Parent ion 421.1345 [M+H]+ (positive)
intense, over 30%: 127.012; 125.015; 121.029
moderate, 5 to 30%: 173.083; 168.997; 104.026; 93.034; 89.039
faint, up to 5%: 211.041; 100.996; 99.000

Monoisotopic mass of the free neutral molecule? 420.1274. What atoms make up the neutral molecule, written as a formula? C21H25ClN2O3S. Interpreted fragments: 168.997 C7H5O3S+, 125.015 C7H6Cl+, 89.039 C7H5+. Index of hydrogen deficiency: 10. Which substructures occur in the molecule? amide, sulfone, tertiary amine, benzene ring, piperazine, aryl chloride. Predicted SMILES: CC(C)S(=O)(=O)c1ccc(C(=O)N2CCN(Cc3cccc(Cl)c3)CC2)cc1. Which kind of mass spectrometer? Bruker timsTOF Pro 2. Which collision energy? 60 eV. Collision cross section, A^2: 215.3.
